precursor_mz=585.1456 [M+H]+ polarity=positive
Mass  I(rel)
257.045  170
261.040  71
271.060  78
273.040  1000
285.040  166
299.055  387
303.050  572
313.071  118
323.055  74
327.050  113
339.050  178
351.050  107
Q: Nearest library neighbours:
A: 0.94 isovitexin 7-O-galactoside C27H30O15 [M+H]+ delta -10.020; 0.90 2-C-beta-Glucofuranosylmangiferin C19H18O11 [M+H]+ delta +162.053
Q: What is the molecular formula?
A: C25H28O16
Q: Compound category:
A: Organoheterocyclic compounds > Benzopyrans
Q: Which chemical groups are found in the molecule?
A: phenol; alcohol; glycoside; benzene ring
Q: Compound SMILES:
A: O=c1c2cc(OC3OC(CO)C(O)C(O)C3O)c(O)cc2oc2cc(O)c(C3OC(CO)C(O)C(O)C3O)c(O)c12
Q: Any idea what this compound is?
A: Neomangiferin
Q: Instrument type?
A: Orbitrap ID-X
Q: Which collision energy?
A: NCE 60%
